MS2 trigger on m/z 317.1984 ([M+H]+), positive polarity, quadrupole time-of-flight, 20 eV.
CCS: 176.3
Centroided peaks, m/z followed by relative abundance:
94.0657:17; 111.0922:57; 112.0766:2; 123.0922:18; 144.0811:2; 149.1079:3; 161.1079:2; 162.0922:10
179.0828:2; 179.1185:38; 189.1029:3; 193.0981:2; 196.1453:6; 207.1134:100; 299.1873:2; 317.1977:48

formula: C17H24N4O2
smiles: Cn1nc(C)c(C2OCCC2NC(=O)C(C)n2cccc2)c1C
